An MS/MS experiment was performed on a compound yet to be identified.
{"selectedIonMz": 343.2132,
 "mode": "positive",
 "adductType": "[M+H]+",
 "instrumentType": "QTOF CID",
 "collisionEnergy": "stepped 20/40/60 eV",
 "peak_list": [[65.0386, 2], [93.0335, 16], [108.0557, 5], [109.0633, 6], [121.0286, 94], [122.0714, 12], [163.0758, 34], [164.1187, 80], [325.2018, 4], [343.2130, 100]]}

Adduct [M+H]+ -> M = 343.2132 - 1.0073 = 342.2059 Da
33 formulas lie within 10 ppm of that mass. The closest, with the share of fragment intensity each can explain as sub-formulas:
C19H26N4O2 +1.0 ppm, 100%
C16H27FN4O3 -2.3 ppm, 100%
C17H31N2O3P -3.8 ppm, 100%
C12H23FN10O +5.5 ppm, 100%
C16H30N4O2S -8.8 ppm, 100%
Tied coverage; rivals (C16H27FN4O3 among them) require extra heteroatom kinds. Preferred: C19H26N4O2, +1.0 ppm, RDBE 9.
Assign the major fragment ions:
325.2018 C19H25N4O+, loss of water (H2O)
164.1187 C9H14N3+, loss of C10H13NO2
163.0758 C10H11O2+, loss of C9H16N4
122.0714 C6H8N3+, loss of C13H19NO2
121.0286 C7H5O2+, loss of C12H22N4
109.0633 C7H9O+, loss of C12H18N4O
108.0557 C5H6N3+, loss of C14H21NO2
93.0335 C6H5O+, loss of C13H22N4O
Fragment-to-structure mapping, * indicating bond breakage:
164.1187 *CCc1nnc2n1CCCCC2
163.0758 *C(=O)c1ccc(OCCC)cc1
121.0286 *Oc1ccc(C(*)=O)cc1
109.0633 *COc1ccc(*)cc1
Taken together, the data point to CCCOc1ccc(C(=O)NCCc2nnc3n2CCCCC3)cc1 (C19H26N4O2).
